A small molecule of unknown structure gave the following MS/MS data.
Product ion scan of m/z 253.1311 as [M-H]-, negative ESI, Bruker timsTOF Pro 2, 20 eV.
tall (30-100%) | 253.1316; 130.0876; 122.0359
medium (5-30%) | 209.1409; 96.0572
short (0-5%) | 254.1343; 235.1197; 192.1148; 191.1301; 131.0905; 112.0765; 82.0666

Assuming [M-H]-, subtracting the adduct gives 253.1311 + 1.0073 = 254.1384 Da for the neutral.
Exam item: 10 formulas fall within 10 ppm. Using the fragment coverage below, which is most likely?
C11H18N4O3 +1.9 ppm, 97%
C8H19FN4O4 -2.6 ppm, 63%
C9H23N2O4P -4.6 ppm, 59%
Record: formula C11H18N4O3; mass accuracy +1.9 ppm; RDBE 5; chosen by fragment support.
Fragment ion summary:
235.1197 C11H15N4O2-, loss of water (H2O)
209.1409 C10H17N4O-, loss of carbon dioxide (CO2)
192.1148 C10H14N3O-, loss of CH3NO2
191.1301 C10H15N4-, loss of CH2O3
130.0876 C6H12NO2-, loss of C5H5N3O
122.0359 C5H4N3O-, loss of C6H13NO2
96.0572 C4H6N3-, loss of C7H11NO3
Substructure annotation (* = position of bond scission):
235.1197 *C(=O)C(CC(C)C)NC(=O)Cc1nc(C)n[nH]1
209.1409 *C(CC(C)C)NC(=O)Cc1nc(C)n[nH]1
130.0876 *NC(CC(C)C)C(=O)O
122.0359 *C(=O)Cc1nc(C)n[nH]1
Spectrum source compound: [nH]1nc(C)nc1CC(=O)NC(CC(C)C)C(=O)O, C11H18N4O3.
